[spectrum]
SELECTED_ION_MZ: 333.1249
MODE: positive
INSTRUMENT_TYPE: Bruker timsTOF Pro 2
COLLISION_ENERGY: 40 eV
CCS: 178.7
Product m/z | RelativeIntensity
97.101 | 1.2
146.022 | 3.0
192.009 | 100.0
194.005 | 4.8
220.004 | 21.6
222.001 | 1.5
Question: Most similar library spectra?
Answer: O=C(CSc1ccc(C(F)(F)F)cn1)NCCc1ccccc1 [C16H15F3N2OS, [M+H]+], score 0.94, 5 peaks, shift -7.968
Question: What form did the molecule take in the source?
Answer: [M+H]+
Question: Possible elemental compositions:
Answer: C15H19F3N2OS (+1.8 ppm), C20H16F4 (-3.6 ppm), C11H18FN6O3P (+4.3 ppm), C12H23F2O6P (-7.3 ppm); 75 CHNOPSFCl formulas within 10 ppm
Question: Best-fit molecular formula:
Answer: C15H19F3N2OS
Question: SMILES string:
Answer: O=C(CSc1ccc(C(F)(F)F)cn1)NC1CCCCCC1
